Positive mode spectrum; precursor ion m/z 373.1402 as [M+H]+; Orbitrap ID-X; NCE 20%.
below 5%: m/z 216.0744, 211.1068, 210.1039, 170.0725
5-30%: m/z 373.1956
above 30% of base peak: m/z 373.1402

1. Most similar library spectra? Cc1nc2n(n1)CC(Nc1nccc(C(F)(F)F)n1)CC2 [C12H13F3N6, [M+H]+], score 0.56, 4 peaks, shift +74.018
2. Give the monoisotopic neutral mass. 372.1322
3. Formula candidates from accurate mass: C14H23F3N2O4S (-0.4 ppm), C16H21FN2O7 (-1.0 ppm), C15H16F4N6O (+2.0 ppm); 54 CHNOPSFCl formulas within 5 ppm
4. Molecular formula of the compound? C15H16F4N6O
5. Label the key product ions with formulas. 210.1039 C10H13FN3O+
6. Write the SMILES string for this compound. Cc1nc(N(C)CC2CN(c3cc(C(F)(F)F)ncn3)C2)[nH]c(=O)c1F
